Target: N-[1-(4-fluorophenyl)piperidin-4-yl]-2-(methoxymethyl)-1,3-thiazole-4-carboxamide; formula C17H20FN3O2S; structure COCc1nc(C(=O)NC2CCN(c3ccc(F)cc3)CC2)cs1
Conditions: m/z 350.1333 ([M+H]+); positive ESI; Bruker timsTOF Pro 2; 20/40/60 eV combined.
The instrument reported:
strong (>30%): 178.1035 [C11H13FN+] 350.1342 [C17H21FN3O2S+]
medium (5-30%): 122.0410 [C7H5FN+] 124.0565 [C7H7FN+] 150.0722 [C9H9FN+] 156.0124 [C6H6NO2S+] 176.0878 [C11H11FN+]
weak (<5%): 95.0298 [C6H4F+]
